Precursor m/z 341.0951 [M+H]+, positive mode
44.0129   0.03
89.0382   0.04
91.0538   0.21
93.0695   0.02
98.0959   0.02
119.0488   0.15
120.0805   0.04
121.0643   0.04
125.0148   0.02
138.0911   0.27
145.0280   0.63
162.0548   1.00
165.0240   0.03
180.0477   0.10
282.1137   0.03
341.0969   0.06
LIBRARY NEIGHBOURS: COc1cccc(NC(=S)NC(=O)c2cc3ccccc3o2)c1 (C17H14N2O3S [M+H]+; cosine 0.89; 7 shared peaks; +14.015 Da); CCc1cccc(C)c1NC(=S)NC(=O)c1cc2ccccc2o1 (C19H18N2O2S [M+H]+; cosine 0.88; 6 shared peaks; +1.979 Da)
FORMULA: C18H16N2O3S
PRECURSOR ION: C18H17N2O3S+
FRAGMENTS: 162.0548 C9H8NO2+, 145.0280 C9H5O2+, 138.0911 C8H12NO+, 119.0488 C8H7O+, 91.0538 C7H7+
SMILES: Cc1cc(O)c(NC(=S)NC(=O)c2cc3ccccc3o2)cc1C
INSTRUMENT: Orbitrap ID-X
COLLISION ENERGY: NCE 20/30/60 merged
